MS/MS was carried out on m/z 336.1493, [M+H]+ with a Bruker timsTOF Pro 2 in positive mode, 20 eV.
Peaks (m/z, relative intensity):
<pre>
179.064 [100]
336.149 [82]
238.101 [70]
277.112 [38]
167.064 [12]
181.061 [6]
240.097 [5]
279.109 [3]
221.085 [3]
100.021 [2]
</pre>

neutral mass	335.1416
precursor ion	C15H22N5O2S+
fragments	277.112 C13H17N4OS+, 238.101 C11H16N3OS+, 179.064 C9H11N2S+, 167.064 C8H11N2S+
formula	C15H21N5O2S
rdbe	8
groups	amide, tertiary amine, pyrrolidine, thiazole
smiles	CCc1nc(CN2CCC(NC(C)=O)(c3nc(C)cs3)C2)no1
name	N-{1-[(5-ethyl-1,2,4-oxadiazol-3-yl)methyl]-3-(4-methyl-1,3-thiazol-2-yl)pyrrolidin-3-yl}acetamide
